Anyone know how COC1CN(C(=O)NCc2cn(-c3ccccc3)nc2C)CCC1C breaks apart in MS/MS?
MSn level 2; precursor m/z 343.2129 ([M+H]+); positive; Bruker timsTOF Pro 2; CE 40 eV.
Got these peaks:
98.097 25 C6H12N+
130.066 94
144.081 40
154.066 21 C11H8N+
156.069 22 C10H8N2+
156.103 74 C8H14NO2+
157.076 21 C10H9N2+
158.084 38 C10H10N2+
159.092 323 C10H11N2+
171.092 815 C11H11N2+
214.098 999 C12H12N3O+
Ion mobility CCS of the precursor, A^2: 188.3
